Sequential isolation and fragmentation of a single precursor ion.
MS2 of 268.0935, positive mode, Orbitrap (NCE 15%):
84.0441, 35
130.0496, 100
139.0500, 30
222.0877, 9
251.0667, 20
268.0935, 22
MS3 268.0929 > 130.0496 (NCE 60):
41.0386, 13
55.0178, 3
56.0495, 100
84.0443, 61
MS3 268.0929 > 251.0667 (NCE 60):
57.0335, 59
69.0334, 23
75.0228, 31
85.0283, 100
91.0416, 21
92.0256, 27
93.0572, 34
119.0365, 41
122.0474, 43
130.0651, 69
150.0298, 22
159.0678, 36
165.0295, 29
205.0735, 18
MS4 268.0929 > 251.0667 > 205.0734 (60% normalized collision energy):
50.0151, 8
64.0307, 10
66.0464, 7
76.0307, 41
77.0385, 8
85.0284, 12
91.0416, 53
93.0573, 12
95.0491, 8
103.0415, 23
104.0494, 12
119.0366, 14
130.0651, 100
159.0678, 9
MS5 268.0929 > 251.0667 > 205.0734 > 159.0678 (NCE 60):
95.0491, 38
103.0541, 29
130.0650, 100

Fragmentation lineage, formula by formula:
C11H14N3O5+ -(C6H6N2O2)-> C5H8NO3+
C11H14N3O5+ -(H3N)-> C11H11N2O5+ -(NO2)-> C11H11NO3+ -(CH2O2)-> C10H9NO+
Q: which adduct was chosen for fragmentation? [M+H]+. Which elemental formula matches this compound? C11H13N3O5. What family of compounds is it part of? Organic acids and derivatives > Carboxylic acids and derivatives > Amino acids, peptides, and analogues. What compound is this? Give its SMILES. O=C(CCC(N)C(=O)O)Nc1ccc([N+](=O)[O-])cc1.
